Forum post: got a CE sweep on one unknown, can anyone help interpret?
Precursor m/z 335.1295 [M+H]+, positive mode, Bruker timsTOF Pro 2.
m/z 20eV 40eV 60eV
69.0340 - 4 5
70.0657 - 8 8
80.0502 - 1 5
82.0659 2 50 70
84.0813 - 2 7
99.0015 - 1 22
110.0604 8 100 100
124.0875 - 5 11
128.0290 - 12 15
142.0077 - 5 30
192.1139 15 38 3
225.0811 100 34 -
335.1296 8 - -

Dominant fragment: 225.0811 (C9H13N4OS+) at low energy, 110.0604 (C6H8NO+) at high energy.
1. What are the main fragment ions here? 225.0811 C9H13N4OS+, 192.1139 C10H14N3O+, 142.0077 C4H4N3OS+, 128.0290 C4H6N3S+, 124.0875 C6H10N3+, 110.0604 C6H8NO+, 99.0015 C3H3N2S+, 82.0659 C5H8N+
2. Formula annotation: C14H18N6O2S
3. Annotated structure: Cc1nnc(NC(=O)CN2CCCC2c2noc(C3CC3)n2)s1
4. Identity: 2-[2-(5-cyclopropyl-1,2,4-oxadiazol-3-yl)pyrrolidin-1-yl]-N-(5-methyl-1,3,4-thiadiazol-2-yl)acetamide
